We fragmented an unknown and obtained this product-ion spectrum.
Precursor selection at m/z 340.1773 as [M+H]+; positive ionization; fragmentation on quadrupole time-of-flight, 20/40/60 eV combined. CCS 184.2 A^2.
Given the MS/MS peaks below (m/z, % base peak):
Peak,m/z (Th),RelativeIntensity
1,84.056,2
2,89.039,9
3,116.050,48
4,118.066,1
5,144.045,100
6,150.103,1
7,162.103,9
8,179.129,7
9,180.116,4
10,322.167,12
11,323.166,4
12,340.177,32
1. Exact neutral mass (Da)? 339.1695
2. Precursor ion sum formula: C18H22N5O2+
3. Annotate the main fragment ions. 322.167 C18H20N5O+, 179.129 C9H15N4+, 162.103 C9H12N3+, 144.045 C9H6NO+, 116.050 C8H6N+
4. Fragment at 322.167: C18H20N5O+
5. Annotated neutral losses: H2O (water) to 322.167
6. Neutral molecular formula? C18H21N5O2
7. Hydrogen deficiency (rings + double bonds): 11
8. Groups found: amide, alcohol, pyridine
9. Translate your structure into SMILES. Cn1cnnc1C1CC(O)C(CNC(=O)c2cc3ccccn3c2)C1
10. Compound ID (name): N-{[(1R,2R,4S)-2-hydroxy-4-(4-methyl-4H-1,2,4-triazol-3-yl)cyclopentyl]methyl}indolizine-2-carboxamide
